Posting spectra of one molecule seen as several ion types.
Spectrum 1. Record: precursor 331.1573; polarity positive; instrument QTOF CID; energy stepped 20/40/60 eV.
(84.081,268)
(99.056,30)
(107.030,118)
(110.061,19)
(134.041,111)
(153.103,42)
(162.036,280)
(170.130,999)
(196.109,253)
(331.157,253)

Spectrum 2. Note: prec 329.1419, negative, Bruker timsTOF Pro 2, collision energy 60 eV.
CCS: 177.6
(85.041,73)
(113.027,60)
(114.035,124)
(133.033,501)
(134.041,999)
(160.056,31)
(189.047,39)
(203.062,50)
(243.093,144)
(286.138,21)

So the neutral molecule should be 330.1500 from 331.1573 as [M+H]+, 330.1492 from 329.1419 as [M-H]-.
1. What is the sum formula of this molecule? C17H19FN4O2
2. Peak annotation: from the [M+H]+ precursor, 196.109 C9H14N3O2+, 170.130 C8H16N3O+, 162.036 C9H5FNO+, 134.041 C8H5FN+, 84.081 C5H10N+
3. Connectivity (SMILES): O=C(c1cc2c(F)cccc2[nH]1)N1CCCC(N2CCNC2=O)C1
